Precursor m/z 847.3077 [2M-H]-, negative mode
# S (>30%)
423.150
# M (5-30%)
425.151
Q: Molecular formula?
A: C22H24N4O3S
Q: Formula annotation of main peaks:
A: 423.150 C22H23N4O3S-
Q: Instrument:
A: Bruker timsTOF Pro 2
Q: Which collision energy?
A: 20 eV
Q: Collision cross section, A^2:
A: 275.7
